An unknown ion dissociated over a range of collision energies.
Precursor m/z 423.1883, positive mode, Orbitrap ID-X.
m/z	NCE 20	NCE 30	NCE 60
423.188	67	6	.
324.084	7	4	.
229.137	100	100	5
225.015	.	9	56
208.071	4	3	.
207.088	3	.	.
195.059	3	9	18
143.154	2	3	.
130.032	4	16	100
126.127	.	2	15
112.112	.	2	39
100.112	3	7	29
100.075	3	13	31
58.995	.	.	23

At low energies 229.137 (C11H21N2OS+) dominates the spectrum; 130.032 (C5H8NOS+) does so at high energies.
Adduct	[M+H]+
Fragments	229.137 C11H21N2OS+; 225.015 C9H9N2OS2+; 195.059 C9H11N2OS+; 130.032 C5H8NOS+; 126.127 C8H16N+; 112.112 C7H14N+; 100.112 C6H14N+; 100.075 C5H10NO+
Formula	C20H30N4O2S2
Smiles	Cc1sc2nc(CSC(C)C(=O)NCCN3CCCC(C)C3)[nH]c(=O)c2c1C
